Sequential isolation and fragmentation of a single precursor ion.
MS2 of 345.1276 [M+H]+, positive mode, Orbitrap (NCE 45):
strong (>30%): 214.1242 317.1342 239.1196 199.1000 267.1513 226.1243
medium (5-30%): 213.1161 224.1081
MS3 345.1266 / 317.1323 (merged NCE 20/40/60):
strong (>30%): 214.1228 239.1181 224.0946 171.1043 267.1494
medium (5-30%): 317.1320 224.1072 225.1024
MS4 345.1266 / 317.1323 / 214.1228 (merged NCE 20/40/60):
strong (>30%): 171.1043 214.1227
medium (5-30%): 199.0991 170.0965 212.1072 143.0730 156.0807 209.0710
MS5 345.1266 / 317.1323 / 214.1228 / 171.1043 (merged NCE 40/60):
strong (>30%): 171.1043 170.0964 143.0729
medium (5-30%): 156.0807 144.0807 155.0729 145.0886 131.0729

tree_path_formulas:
C18H21N2O3S+, minus CO gives C17H21N2O2S+
1. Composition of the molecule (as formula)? C18H20N2O3S
2. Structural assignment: COc1ccc2nc(C3CC3)cc(C(=O)N3CC[S+]([O-])CC3)c2c1
